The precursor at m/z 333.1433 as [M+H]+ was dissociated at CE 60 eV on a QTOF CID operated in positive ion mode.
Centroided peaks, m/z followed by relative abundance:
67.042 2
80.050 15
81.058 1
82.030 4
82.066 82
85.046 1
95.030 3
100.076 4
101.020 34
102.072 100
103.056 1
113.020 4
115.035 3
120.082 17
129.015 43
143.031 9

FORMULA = C15H19F3N2O3
SMILES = C1(F)CC(CO)N(C(=O)NC(C)COc2ccc(F)cc2F)C1
NAME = N-[1-(2,4-difluorophenoxy)propan-2-yl]-4-fluoro-2-(hydroxymethyl)pyrrolidine-1-carboxamide
